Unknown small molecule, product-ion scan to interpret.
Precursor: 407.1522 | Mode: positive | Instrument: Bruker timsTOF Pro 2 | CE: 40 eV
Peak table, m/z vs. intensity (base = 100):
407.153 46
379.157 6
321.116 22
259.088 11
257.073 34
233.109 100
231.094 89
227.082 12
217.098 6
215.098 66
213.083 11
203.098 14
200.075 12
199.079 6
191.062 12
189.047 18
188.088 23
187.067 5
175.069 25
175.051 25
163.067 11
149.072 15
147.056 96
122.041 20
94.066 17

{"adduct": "[M+H]+", "neutral_mass": "406.1441", "precursor_ion": "C22H20FN4O3+", "fragments": "233.109 C13H14FN2O+, 231.094 C13H12FN2O+, 215.098 C13H12FN2+", "formula": "C22H19FN4O3", "rdbe": "15", "groups": "amide; lactam; benzene ring; pyrazole; aryl fluoride", "name": "(2S,3S)-2-[1-(2-fluorophenyl)-1H-pyrazol-4-yl]-N-(2-oxo-2,3-dihydro-1H-indol-5-yl)oxolane-3-carboxamide", "smiles": "O=C1Cc2cc(NC(=O)C3CCOC3c3cnn(-c4ccccc4F)c3)ccc2N1"}
